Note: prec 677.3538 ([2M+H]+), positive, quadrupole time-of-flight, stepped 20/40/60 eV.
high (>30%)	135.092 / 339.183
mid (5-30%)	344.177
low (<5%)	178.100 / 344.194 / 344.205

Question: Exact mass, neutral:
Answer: 338.1743
Question: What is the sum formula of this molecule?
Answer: C19H22N4O2
Question: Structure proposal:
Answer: CC(NC(=O)NC1CCCc2c1cnn2C)c1cc2ccccc2o1
